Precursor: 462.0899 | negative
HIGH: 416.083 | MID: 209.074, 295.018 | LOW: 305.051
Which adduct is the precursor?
[M+HCOO]-
Which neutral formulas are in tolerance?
C15H17F2N5O5S (-0.4 ppm), C14H25Cl2F4NO2S (-0.5 ppm), C20H20ClN3O3S (+0.7 ppm), C12H23F4NO6S2 (+3.4 ppm), C18H11N9O4 (-4.1 ppm); 118 CHNOPSFCl formulas within 5 ppm
Based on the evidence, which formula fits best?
C20H20ClN3O3S
SMILES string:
CNC(=S)N(Cc1ccc(OC)cc1)C1CC(=O)N(c2ccc(Cl)cc2)C1=O
Which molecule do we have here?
N-[1-(4-chlorophenyl)-2,5-dioxo-3-pyrrolidinyl]-N-(4-methoxybenzyl)-N'-methylthiourea
Instrument:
Orbitrap ID-X
Collision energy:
15% (normalized)
